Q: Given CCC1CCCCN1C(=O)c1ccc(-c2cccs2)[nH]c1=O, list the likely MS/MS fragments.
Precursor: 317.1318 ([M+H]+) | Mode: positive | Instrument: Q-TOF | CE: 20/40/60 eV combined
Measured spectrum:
86.096 (11%) | 103.055 (4%) | 104.050 (5%) | 110.990 (2%)
114.128 (12%) | 120.008 (6%) | 121.011 (19%) | 123.061 (13%)
133.011 (5%) | 140.107 (9%) | 148.022 (7%) | 157.134 (3%)
176.017 (3%) | 204.012 (100%) | 206.009 (5%) | 236.108 (5%)
317.132 (16%)
Ion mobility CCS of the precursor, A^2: 174.4
